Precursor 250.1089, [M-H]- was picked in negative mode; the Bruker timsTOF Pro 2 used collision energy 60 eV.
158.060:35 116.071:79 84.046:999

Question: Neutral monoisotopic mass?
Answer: 251.1158
Question: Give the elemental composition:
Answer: C13H17NO4
Question: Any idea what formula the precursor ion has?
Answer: C13H16NO4-
Question: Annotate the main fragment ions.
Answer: 158.060 C10H8NO-, 116.071 C5H10NO2-, 84.046 C4H6NO-
Question: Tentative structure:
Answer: COC(C)(C)C(=O)NCc1cccc(C(=O)O)c1
